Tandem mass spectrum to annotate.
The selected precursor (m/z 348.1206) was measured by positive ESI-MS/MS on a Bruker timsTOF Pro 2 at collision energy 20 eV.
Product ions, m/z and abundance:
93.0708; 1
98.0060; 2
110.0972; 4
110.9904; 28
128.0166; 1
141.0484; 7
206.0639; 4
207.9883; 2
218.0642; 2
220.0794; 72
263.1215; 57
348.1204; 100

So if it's [M+H]+, the molecule itself is 348.1206 - 1.0073 = 347.1133 Da.
Formula: C17H21N3OS2, +2.1 ppm, RDBE 9 (one of 75 candidates at 10 ppm).
Assign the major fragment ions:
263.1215 C14H19N2OS+, loss of C3H3NS
220.0794 C12H14NOS+, loss of C5H8N2S
206.0639 C11H12NOS+, loss of C6H10N2S
141.0484 C6H9N2S+, loss of C11H13NOS
110.9904 C5H3OS+, loss of C12H19N3S
110.0972 C7H12N+, loss of C10H10N2OS2
Fragment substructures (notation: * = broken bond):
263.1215 *CN(C)C1CC12CCN(C(=O)c1cccs1)CC2
220.0794 *C1CC12CCN(C(=O)c1cccs1)CC2
206.0639 *CC1(*)CCN(C(=O)c2cccs2)CC1
141.0484 *C(*)N(C)Cc1nccs1
Structure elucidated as CN(Cc1nccs1)C1CC12CCN(C(=O)c1cccs1)CC2; its formula is C17H21N3OS2.
